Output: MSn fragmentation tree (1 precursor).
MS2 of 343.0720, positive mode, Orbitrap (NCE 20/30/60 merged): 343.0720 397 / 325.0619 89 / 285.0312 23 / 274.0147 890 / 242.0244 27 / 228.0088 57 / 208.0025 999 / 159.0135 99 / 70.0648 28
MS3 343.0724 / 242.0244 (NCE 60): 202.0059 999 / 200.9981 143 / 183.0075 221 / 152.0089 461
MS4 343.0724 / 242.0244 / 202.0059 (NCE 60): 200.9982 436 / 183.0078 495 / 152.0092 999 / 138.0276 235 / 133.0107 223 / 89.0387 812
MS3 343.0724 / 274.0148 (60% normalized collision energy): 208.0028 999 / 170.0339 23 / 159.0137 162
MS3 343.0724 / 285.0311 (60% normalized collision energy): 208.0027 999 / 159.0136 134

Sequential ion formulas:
C15H14F3N2O2S+, minus C3H6O gives C12H8F3N2OS+
1. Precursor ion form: [M+H]+
2. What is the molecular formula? C15H13F3N2O2S
3. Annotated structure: CC1(O)CN(C(=O)c2nc(-c3cccc(C(F)(F)F)c3)cs2)C1
